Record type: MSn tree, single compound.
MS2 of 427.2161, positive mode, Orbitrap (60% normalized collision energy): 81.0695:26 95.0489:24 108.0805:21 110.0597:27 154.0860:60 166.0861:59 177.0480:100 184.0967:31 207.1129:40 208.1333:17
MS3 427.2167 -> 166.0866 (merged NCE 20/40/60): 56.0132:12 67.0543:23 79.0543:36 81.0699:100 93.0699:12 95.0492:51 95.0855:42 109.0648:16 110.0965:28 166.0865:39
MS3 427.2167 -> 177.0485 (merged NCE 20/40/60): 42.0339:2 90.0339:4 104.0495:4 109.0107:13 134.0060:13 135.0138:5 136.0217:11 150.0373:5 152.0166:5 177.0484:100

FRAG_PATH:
C23H31N4O2S+ -(C14H19N3S)-> C9H12NO2+
C23H31N4O2S+ -(C14H22N2O2)-> C9H9N2S+
Q: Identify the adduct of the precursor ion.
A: [M+H]+
Q: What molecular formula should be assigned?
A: C23H30N4O2S
Q: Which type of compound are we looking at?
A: Piperazines
Q: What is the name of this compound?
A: Perospirone
Q: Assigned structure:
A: O=C1C2CCCCC2C(=O)N1CCCCN1CCN(c2nsc3ccccc23)CC1
